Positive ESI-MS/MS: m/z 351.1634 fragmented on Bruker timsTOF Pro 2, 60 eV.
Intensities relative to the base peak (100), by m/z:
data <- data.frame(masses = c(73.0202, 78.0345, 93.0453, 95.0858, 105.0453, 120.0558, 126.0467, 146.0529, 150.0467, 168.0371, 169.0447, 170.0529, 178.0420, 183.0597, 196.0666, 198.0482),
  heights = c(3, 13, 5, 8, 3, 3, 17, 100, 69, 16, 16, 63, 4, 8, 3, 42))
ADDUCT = [M+H]+
FORMULA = C17H20F2N4O2
SMILES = O=C(c1ccc2nnc(C(F)F)n2c1)N1CCOCC2(CCCC2)C1
